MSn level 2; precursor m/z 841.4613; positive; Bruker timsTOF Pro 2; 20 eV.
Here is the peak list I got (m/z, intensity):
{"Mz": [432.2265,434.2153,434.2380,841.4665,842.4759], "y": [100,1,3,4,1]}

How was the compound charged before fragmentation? [2M+Na]+. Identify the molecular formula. C24H31N3O3. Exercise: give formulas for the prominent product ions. 432.2265 C24H31N3NaO3+.
